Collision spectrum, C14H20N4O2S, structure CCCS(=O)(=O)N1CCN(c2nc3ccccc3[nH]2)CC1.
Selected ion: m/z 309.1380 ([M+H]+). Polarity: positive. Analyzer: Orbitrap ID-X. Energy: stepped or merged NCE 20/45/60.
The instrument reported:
[119.060, 21] "C7H7N2+",[133.063, 268] "C7H7N3+",[134.071, 271] "C7H8N3+",[146.071, 401] "C8H8N3+",[147.079, 33] "C8H9N3+",[168.059, 53],[182.075, 26],[203.129, 23] "C11H15N4+",[224.085, 154],[309.138, 999] "C14H21N4O2S+"
